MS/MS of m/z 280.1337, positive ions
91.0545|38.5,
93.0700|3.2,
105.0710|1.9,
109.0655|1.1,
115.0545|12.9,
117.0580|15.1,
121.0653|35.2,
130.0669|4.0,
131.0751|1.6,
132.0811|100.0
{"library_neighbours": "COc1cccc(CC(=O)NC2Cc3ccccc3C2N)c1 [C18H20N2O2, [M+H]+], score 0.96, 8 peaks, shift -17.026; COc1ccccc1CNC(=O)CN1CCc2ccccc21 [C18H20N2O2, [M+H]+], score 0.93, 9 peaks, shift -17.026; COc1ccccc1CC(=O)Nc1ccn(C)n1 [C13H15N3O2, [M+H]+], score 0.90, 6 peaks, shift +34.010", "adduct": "[M+H-NH3]+", "neutral_mass": "296.1525", "formula": "C18H20N2O2", "fragments": "132.0811 C9H10N+, 121.0653 C8H9O+, 91.0545 C7H7+", "groups": "amide; methoxy; primary amine; benzene ring", "smiles": "c1cccc(CC(=O)NC2Cc3ccccc3C2N)c1OC", "instrument": "Bruker timsTOF Pro 2", "collision_energy": "40 eV", "ccs": "173.8"}
